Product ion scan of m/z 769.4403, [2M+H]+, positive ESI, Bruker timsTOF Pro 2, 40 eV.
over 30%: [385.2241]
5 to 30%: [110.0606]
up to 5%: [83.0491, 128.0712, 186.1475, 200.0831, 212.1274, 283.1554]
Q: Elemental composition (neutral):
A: C21H28N4O3
Q: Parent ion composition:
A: C42H57N8O6+
Q: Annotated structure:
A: O=C(Nc1cnn(Cc2ccccc2)c1)N1CCC(OCC2CCOC2)CC1
